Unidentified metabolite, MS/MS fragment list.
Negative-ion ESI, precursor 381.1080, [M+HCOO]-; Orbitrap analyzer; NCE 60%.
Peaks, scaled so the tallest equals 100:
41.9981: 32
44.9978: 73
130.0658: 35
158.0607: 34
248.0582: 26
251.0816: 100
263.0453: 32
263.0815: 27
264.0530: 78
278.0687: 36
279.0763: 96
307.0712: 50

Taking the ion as [M+HCOO]-, the neutral mass is 381.1080 - 44.9982 = 336.1098 Da.
Mass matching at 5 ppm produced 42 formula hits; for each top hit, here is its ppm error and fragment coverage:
C12H13FN8O3 +1.0 ppm, 100%
C10H15F3N8S +1.6 ppm, 96%
C19H16N2O4 -3.6 ppm, 100%
Coverage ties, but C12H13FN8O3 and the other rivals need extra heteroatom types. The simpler C19H16N2O4 is right (-3.6 ppm; RDBE 13).
Sub-formulas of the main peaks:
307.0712 C17H11N2O4-, loss of C3H6O2
279.0763 C16H11N2O3-, loss of C4H6O3
251.0816 C15H11N2O2-, loss of C5H6O4
158.0607 C10H8NO-, loss of C10H9NO5
130.0658 C9H8N-, loss of C11H9NO6
Fragment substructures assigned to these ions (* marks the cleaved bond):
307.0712 *Oc1ccc(NC(=O)c2cn(C)c(=O)c3ccccc23)cc1O*
158.0607 *c1cn(C)c(=O)c2ccccc12
Identity: CeMMEC1, C19H16N2O4, structure Cn1cc(C(=O)Nc2ccc3c(c2)OCCO3)c2ccccc2c1=O.
